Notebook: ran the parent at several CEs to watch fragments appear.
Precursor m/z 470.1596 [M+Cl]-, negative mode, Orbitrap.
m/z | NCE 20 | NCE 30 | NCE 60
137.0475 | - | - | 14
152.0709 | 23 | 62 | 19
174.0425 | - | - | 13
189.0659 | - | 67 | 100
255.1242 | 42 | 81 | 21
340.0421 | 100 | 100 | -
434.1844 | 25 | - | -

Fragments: 434.1844 C23H24N5O4-; 255.1242 C14H15N4O-
Formula: C23H25N5O4
Name: 3-(3,5-DIMETHOXYPHENYL)-1-{3-[6-(MORPHOLIN-4-YL)PYRIDAZIN-3-YL]PHENYL}UREA
Smiles: COc1cc(NC(=O)Nc2cccc(-c3ccc(N4CCOCC4)nn3)c2)cc(OC)c1
